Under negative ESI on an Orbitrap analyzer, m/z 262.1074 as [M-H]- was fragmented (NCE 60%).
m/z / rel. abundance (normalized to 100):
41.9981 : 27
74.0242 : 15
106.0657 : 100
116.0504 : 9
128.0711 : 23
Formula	C14H17NO4
Fragments	128.0711 C6H10NO2-; 116.0504 C8H6N-; 106.0657 C7H8N-; 74.0242 C2H4NO2-; 41.9981 CNO-
Groups	carboxylic acid, amide, benzene ring
Smiles	Cc1ccc(C(=O)O)cc1NC(=O)COCC1CC1
Name	3-[2-(cyclopropylmethoxy)acetamido]-4-methylbenzoic acid
